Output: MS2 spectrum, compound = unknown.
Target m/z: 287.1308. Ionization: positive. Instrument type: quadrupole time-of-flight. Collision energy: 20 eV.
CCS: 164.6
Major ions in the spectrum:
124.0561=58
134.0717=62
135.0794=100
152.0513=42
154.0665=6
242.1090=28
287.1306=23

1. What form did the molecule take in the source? [M+H]+
2. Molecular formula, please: C15H15FN4O
3. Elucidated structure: NC(=O)C(c1ccc(F)cc1)N1CCc2cncnc2C1
